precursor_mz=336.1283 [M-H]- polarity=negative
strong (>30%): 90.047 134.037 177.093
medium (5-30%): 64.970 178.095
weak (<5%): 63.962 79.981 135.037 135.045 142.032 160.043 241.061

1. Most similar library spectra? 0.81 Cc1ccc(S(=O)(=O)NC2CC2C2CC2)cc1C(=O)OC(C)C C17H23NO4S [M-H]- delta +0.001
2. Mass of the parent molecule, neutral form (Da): 337.1348
3. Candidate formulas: C17H23NO4S (+2.4 ppm), C15H25F2NOS2 (+3.0 ppm), C12H21F2N5O2S (-8.4 ppm); 51 CHNOPSFCl formulas within 10 ppm
4. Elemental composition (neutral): C17H23NO4S
5. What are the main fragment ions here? 177.093 C11H13O2-; 160.043 C6H10NO2S-; 134.037 C8H6O2-; 90.047 C7H6-; 64.970 HO2S-
6. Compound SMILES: Cc1ccc(S(=O)(=O)NCC2C=CCC2)cc1C(=O)OC(C)C
7. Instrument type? Bruker timsTOF Pro 2
8. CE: 60 eV
9. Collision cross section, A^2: 186.3
